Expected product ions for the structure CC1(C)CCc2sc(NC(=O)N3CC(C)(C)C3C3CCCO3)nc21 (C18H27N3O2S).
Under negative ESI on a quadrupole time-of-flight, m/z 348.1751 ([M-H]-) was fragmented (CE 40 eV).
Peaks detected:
strong (>30%): 166.0569 [C8H10N2S-] 348.1753 [C18H26N3O2S-]
medium (5-30%): 151.0330 154.1256 [C9H16NO-] 167.0645 260.1390 321.1676 [C17H25N2O2S-]
CCS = 194.1
